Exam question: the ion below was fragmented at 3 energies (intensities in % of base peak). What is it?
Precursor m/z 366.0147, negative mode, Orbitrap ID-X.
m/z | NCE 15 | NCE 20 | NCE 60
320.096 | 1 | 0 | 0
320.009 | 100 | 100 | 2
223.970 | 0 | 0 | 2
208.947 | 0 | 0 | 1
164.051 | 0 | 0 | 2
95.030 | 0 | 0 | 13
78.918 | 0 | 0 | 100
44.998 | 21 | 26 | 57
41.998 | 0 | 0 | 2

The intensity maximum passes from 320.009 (C15H12BrFNO-) at low energy to 78.918 (Br-) at high energy.
Q: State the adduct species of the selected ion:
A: [M+HCOO]-
Q: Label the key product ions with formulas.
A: 320.009 C15H12BrFNO-; 95.030 C6H4F-; 78.918 Br-
Q: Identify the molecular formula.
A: C15H13BrFNO
Q: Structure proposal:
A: c1cc(C(C)NC(=O)c2ccc(F)cc2)ccc1Br
Q: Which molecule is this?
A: N-[1-(4-bromophenyl)ethyl]-4-fluorobenzamide
